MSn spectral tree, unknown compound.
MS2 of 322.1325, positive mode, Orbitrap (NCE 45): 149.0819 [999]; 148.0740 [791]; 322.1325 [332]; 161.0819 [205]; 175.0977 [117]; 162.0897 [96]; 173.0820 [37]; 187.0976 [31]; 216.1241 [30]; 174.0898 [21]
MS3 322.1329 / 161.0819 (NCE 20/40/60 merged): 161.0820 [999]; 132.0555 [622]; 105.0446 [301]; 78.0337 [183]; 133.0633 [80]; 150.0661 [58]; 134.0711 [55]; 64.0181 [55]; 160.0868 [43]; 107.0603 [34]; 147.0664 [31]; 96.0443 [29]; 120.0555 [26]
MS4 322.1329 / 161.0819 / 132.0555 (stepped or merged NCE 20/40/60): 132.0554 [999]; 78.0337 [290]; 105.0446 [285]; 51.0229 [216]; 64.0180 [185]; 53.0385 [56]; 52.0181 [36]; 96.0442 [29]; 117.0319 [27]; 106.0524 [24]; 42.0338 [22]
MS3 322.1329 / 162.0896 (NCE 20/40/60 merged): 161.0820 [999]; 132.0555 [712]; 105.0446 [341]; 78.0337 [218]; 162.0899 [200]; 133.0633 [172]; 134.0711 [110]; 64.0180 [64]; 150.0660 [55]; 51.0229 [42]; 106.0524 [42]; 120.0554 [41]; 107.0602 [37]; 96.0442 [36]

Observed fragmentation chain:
C14H20N5O2S+, minus C6H11NO2S gives C8H9N4+, minus CH3N gives C7H6N3+
C14H20N5O2S+, minus C6H10NO2S gives C8H10N4+
- Which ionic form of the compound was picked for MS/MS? [M+H]+
- Molecular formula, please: C14H19N5O2S
- Write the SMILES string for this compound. Cn1ccc2c(N3CCN(S(=O)(=O)C4CC4)CC3)ncnc21
